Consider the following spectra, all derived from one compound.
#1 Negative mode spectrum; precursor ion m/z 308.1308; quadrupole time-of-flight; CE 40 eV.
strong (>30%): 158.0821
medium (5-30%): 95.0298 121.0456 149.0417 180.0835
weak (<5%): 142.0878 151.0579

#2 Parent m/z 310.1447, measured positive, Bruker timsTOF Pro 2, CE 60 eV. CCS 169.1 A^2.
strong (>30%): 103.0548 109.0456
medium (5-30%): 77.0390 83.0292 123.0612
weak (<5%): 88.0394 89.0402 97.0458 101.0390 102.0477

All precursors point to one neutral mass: 309.1381 from 308.1308 as [M-H]-, 309.1374 from 310.1447 as [M+H]+.
What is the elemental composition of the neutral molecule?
C16H20FNO4
Fragment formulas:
from the [M+H]+ precursor, 123.0612 C8H8F+, 109.0456 C7H6F+, 77.0390 C6H5+
In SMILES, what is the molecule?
O=C(O)CN(C(=O)CCc1ccc(F)cc1)C1CCOCC1
